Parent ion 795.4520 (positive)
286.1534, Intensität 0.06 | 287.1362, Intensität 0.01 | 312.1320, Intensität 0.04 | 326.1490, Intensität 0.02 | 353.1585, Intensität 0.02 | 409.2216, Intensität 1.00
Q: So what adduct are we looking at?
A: [2M+Na]+
Q: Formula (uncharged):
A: C21H30N4O3
Q: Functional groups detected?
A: amide, tertiary amine, benzene ring
Q: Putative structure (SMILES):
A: Cc1cc(C)c(NC(=O)CN(C)CC(=O)Nc2cc(C(C)(C)C)no2)c(C)c1
Q: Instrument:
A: Bruker timsTOF Pro 2
Q: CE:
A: 40 eV
Q: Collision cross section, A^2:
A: 274.6
